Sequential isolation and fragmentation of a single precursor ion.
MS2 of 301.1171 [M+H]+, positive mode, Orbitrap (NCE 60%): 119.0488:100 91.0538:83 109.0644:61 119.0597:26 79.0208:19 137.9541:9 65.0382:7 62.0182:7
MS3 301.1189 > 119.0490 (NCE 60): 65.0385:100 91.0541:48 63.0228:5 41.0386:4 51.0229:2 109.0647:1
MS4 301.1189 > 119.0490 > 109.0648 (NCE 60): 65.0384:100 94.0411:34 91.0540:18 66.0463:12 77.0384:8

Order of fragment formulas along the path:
C16H17N2O4+ -(C8H10N2O3)-> C8H7O+
Give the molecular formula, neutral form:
C16H16N2O4
What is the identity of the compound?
N'-[(1E)-1-(4-hydroxy-6-methyl-2-oxo-2H-pyran-3-yl)ethylidene]-3-methylbenzohydrazide
Give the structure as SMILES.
CC(=NNC(=O)c1cccc(C)c1)c1c(O)cc(C)oc1=O
